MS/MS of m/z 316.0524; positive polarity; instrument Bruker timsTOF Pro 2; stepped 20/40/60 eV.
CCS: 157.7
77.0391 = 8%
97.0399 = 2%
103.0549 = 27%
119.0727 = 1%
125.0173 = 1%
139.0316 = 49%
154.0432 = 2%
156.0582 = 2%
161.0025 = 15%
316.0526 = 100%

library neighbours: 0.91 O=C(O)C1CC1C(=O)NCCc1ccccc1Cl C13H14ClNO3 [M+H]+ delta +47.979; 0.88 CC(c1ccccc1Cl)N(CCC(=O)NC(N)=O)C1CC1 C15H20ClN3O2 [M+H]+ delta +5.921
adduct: [M+H]+
neutral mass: 315.0444
formula: C12H14ClN3O3S
fragments: 139.0316 C8H8Cl+, 103.0549 C8H7+, 77.0391 C6H5+
smiles: c1(CCNS(=O)(=O)c2c(N)noc2C)cccc(Cl)c1
name: 3-amino-N-[2-(3-chlorophenyl)ethyl]-5-methyl-1,2-oxazole-4-sulfonamide
